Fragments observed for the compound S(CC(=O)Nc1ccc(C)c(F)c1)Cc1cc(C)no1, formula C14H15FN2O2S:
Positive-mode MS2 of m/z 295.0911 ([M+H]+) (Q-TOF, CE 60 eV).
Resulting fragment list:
Dominant:
96.0451; 109.0454; 111.0490
Intermediate:
83.0295; 84.0449; 100.0221; 124.0563; 126.0719; 128.0173; 136.0566; 138.0717; 164.0516
CCS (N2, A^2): 163.2
